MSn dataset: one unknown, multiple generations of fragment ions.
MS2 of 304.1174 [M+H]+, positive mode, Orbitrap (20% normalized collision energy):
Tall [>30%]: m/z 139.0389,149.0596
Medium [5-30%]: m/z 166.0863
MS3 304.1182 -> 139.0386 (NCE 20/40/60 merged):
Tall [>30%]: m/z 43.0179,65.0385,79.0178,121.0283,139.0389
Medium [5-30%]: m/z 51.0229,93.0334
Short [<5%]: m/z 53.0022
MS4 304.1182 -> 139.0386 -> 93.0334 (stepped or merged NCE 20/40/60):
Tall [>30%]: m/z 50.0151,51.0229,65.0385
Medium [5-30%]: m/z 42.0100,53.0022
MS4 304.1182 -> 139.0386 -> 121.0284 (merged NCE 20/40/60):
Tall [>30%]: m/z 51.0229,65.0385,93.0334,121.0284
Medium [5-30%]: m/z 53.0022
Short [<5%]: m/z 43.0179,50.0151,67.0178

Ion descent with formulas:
C16H18NO5+ -(C9H11NO2)-> C7H7O3+ -(CH2O2)-> C6H5O+
C16H18NO5+ -(C9H11NO2)-> C7H7O3+ -(H2O)-> C7H5O2+
Deduce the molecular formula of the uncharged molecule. C16H17NO5. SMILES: COc1ccc(C)cc1C(=O)NCc1cc(C(=O)O)c(C)o1.
